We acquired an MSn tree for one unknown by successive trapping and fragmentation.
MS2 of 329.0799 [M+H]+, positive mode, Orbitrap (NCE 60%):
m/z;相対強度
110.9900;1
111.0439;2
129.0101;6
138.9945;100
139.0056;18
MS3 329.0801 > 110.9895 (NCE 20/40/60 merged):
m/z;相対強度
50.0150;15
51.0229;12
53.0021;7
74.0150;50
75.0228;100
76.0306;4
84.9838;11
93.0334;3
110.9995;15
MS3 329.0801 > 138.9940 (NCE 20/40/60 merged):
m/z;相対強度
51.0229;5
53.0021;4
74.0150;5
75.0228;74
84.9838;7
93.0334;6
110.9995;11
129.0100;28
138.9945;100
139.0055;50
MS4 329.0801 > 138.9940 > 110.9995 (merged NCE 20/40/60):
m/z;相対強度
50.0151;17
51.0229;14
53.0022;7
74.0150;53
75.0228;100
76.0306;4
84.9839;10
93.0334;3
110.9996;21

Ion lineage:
C16H14ClN4O2+ -(C9H10N4O)-> C7H4ClO+ -(CO)-> C6H4Cl+
Which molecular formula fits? C16H13ClN4O2
Suggested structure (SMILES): COc1ccc(-c2nc(N)n(C(=O)c3ccccc3Cl)n2)cc1
